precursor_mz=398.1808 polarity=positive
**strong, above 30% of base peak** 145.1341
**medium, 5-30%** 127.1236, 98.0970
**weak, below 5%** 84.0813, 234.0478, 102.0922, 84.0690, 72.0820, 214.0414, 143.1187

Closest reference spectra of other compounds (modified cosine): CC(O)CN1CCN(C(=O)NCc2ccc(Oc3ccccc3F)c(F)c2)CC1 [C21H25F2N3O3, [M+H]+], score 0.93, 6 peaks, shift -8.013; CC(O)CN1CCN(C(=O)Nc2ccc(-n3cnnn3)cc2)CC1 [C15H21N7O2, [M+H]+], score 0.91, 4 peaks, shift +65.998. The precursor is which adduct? [M+H]+. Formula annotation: C18H22F3N5O2. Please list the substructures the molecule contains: alcohol; tertiary amine; urea; benzene ring; piperazine; pyrazole; trifluoromethyl. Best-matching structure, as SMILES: CC(O)CN1CCN(C(=O)Nc2cnn(-c3ccccc3)c2C(F)(F)F)CC1. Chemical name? 4-[(2S)-2-hydroxypropyl]-N-[1-phenyl-5-(trifluoromethyl)-1H-pyrazol-4-yl]piperazine-1-carboxamide. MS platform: Bruker timsTOF Pro 2. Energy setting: 40 eV. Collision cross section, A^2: 196.1.
